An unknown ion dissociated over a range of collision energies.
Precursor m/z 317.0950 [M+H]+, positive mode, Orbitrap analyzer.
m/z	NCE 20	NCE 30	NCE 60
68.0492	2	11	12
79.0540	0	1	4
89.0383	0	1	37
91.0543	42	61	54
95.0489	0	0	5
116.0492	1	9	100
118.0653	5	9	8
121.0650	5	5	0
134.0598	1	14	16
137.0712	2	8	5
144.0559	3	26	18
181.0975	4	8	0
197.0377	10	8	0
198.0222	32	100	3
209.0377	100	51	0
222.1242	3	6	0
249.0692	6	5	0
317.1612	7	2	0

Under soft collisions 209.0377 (C9H9N2O2S+) leads; under hard collisions 116.0492 (C8H6N+) leads.
Assigned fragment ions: 209.0377 C9H9N2O2S+, 198.0222 C8H8NO3S+, 134.0598 C8H8NO+, 116.0492 C8H6N+, 91.0543 C7H7+, 89.0383 C7H5+, 68.0492 C4H6N+. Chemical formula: C16H16N2O3S. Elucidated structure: Cc1cccc(S(=O)(=O)N2CC3C4C=CC(O4)C3C2)c1C#N.
